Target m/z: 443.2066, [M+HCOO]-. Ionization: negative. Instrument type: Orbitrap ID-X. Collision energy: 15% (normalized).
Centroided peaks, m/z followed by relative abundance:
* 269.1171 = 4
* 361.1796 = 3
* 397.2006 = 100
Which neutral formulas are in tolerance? C22H32F2O2S (-1.8 ppm), C24H30O5 (-2.3 ppm), C15H32FN4O5P (-2.6 ppm), C20H26N6O3 (+4.4 ppm), C18H36Cl2N2O3 (-4.8 ppm); 42 CHNOPSFCl formulas within 5 ppm
Write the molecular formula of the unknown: C24H30O5
Assign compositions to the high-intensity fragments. 397.2006 C24H29O5-, 361.1796 C24H25O3-, 269.1171 C17H17O3-
How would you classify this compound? Fatty alcohols
Functional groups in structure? carboxylic acid; alcohol; benzene ring; alkyne
Translate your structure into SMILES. CC#CCC(C)C(O)C=CC1C(O)CC2Oc3c(CCCC(=O)O)cccc3C21
Which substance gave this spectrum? beraprost
